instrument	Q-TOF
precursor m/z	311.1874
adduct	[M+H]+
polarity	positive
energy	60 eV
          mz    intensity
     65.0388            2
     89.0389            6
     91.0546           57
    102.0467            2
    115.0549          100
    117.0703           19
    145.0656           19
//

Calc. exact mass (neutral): 310.1794. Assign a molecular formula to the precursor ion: C18H23N4O+. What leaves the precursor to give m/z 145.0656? C8H14N4. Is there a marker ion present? 91.0546 = benzyl/tropylium. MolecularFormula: C18H22N4O. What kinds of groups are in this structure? amide, benzene ring, piperidine. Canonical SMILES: O=C(c1cccc(C2CC2)c1)N1CCC(Cn2cnnc2)CC1. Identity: 1-(3-cyclopropylbenzoyl)-4-[(4H-1,2,4-triazol-4-yl)methyl]piperidine.
